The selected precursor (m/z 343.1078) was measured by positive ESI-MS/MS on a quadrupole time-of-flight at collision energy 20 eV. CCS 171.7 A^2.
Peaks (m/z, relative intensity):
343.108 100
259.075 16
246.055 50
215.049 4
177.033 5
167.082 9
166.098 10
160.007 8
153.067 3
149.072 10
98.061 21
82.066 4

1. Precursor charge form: [M+H]+
2. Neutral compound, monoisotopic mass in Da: 342.0998
3. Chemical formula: C13H18N4O5S
4. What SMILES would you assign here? Cc1noc(C2CCC(CNS(=O)(=O)c3c(C)noc3C)O2)n1
